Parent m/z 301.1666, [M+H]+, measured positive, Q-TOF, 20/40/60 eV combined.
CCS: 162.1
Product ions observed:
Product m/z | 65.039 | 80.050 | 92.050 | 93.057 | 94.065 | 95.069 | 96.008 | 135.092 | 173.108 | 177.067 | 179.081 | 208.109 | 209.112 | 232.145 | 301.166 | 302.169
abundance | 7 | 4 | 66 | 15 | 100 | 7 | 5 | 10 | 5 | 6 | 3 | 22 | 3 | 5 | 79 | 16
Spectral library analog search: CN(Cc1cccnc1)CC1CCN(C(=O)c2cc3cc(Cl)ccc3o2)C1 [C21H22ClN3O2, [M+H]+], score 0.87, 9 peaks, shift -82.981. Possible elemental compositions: C8H22ClFN8O (+1.4 ppm), C16H20N4O2 (+2.3 ppm), C9H25FN6S2 (+9.0 ppm); 25 CHNOPSFCl formulas within 10 ppm. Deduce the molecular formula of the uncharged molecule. C16H20N4O2. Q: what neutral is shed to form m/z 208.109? C6H7N. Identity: methyl({[1-(1,2-oxazole-3-carbonyl)pyrrolidin-3-yl]methyl})[(pyridin-3-yl)methyl]amine. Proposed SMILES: CN(Cc1cccnc1)CC1CCN(C(=O)c2ccon2)C1.
